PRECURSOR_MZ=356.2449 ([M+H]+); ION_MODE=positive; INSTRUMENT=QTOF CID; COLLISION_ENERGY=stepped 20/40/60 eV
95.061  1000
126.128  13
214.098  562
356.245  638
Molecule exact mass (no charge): 355.2372
Elemental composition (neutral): C20H29N5O
Write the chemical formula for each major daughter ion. 214.098 C12H12N3O+; 95.061 C5H7N2+
Enter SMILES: CN1CCCCC(CNC(=O)c2ccc(NCc3cnn(C)c3)cc2)C1
